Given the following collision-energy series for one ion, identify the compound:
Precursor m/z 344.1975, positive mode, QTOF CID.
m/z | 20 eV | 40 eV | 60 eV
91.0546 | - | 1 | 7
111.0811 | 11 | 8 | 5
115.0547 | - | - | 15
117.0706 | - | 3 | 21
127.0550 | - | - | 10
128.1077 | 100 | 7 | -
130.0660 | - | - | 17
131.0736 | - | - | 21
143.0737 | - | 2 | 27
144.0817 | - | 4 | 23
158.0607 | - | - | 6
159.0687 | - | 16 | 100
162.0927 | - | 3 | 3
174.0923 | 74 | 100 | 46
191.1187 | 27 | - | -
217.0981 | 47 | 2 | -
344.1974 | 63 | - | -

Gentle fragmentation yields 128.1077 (C7H14NO+) as the main ion, while stronger fragmentation makes 159.0687 (C10H9NO+) the main ion.
Adduct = [M+H]+
Fragments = 217.0981 C12H13N2O2+, 191.1187 C11H15N2O+, 174.0923 C11H12NO+, 159.0687 C10H9NO+, 144.0817 C10H10N+, 143.0737 C10H9N+, 131.0736 C9H9N+, 130.0660 C9H8N+
Formula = C19H25N3O3
Smiles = COc1cccc2[nH]cc(CCNC(=O)NC3CC4OCCCC34)c12
Name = 1-[2-(4-methoxy-1H-indol-3-yl)ethyl]-3-{2-oxabicyclo[4.2.0]octan-7-yl}urea
